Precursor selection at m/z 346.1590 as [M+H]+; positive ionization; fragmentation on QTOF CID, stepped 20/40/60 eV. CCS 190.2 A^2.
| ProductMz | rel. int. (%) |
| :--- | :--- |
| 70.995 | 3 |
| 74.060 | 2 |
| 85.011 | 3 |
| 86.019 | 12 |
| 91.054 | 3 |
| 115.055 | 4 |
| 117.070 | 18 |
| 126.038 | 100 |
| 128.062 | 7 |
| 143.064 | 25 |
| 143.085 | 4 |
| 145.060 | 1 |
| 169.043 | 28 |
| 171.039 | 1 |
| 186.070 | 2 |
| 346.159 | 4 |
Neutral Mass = 345.1511
Candidate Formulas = C26H19N (-0.1 ppm), C9H25FN7O2PS (+1.5 ppm), C18H23N3O2S (+1.8 ppm), C15H21F2N3O4 (+5.0 ppm); 57 CHNOPSFCl formulas within 10 ppm
Formula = C18H23N3O2S
Fragments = 169.043 C7H9N2OS+; 143.085 C11H11+; 143.064 C6H11N2S+; 128.062 C10H8+; 126.038 C6H8NS+; 117.070 C9H9+; 115.055 C9H7+; 91.054 C7H7+
Smiles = Cc1nc(CNC(=O)NC2CCOC(c3ccccc3)C2)sc1C
